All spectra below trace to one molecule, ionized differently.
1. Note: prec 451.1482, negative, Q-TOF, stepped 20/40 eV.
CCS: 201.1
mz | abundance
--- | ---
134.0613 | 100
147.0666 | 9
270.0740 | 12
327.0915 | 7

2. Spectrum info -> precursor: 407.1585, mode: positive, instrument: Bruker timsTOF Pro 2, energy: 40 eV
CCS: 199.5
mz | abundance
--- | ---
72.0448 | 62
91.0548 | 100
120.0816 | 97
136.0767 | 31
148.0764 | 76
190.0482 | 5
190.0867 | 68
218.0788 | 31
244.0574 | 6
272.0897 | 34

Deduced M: 406.1500 from 451.1482 as [M+HCOO]-, 406.1512 from 407.1585 as [M+H]+.
Composition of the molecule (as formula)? C21H21F3N2O3. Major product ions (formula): from the [M+H]+ precursor, 272.0897 C13H13F3NO2+; 218.0788 C10H11F3NO+; 190.0867 C11H12NO2+; 91.0548 C7H7+; 72.0448 C3H6NO+. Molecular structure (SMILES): O=C(Cc1ccccc1)NCCC(=O)N1CCCc2cc(OC(F)(F)F)ccc21.
